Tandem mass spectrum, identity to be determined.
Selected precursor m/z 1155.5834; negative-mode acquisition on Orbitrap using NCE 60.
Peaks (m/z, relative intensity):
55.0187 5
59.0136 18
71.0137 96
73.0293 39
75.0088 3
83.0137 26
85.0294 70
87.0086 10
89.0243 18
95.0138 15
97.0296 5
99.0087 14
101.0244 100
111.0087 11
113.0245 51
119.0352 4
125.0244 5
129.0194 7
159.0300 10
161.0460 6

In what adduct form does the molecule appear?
[M+HCOO]-
Q: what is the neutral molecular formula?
C53H90O24
Name:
Hosenkoside M
SMILES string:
CC(COC1OC(CO)C(O)C(O)C1O)C1CCC2(CCC3(C)C(CCC4C5(C)CCC(OC6OC(CO)C(O)C(O)C6OC6OCC(O)C(O)C6O)C(C)(COC6OC(CO)C(O)C(O)C6O)C5CCC43C)C2O)CO1
Reported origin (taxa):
Impatiens balsamina
